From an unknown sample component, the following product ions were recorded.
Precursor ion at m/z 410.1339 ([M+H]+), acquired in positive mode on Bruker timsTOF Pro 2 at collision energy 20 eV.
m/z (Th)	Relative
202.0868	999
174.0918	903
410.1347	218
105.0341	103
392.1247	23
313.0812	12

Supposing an [M+H]+ ion, M works out to 410.1339 - 1.0073 = 409.1266 Da.
Mass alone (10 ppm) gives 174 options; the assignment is C22H20FN3O2S, error +1.5 ppm, RDBE 14.
Annotated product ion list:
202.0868 C12H12NO2+, loss of C10H9FN2S
174.0918 C11H12NO+, loss of C11H9FN2OS
Suggested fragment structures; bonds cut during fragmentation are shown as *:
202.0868 *C(=O)C1CCCN1C(=O)c1ccccc1
174.0918 *C1CCCN1C(=O)c1ccccc1
Hence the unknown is O=C(Nc1ncc(Cc2ccc(F)cc2)s1)C1CCCN1C(=O)c1ccccc1, corresponding to C22H20FN3O2S.
